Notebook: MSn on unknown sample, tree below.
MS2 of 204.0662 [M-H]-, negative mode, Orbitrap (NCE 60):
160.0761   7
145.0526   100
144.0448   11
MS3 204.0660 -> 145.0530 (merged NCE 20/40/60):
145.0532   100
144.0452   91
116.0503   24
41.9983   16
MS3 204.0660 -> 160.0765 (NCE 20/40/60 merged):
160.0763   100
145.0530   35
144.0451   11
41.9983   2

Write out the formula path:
C11H10NO3- -(C2H3O2)-> C9H7NO-
C11H10NO3- -(CO2)-> C10H10NO-
Formula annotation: C11H11NO3
Structure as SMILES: C1(=O)Nc2cc(C(=O)O)ccc2C1(C)C
